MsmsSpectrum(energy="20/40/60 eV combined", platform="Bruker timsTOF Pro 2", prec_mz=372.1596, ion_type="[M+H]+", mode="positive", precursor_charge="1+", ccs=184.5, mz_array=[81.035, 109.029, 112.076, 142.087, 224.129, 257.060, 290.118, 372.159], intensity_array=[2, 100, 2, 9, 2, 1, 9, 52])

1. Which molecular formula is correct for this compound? C16H25N3O5S
2. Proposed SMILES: Cc1ccoc1C(=O)N1CCN(S(=O)(=O)N2CC(C)OC(C)C2)CC1
